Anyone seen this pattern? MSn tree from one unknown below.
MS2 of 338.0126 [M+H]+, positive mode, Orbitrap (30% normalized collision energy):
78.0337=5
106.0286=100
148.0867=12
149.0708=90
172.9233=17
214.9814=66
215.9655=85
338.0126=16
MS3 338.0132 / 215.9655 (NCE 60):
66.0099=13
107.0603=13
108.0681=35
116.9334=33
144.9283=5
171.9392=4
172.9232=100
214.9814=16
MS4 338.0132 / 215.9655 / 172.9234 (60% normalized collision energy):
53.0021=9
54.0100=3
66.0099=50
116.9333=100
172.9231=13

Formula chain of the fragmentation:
C13H13BrN3O3+, minus C6H6N2O gives C7H7BrNO2+, minus C2H5N gives C5H2BrO2+
{"formula": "C13H12BrN3O3", "smiles": "O=C(NCCNC(=O)c1ccc(Br)o1)c1cccnc1"}
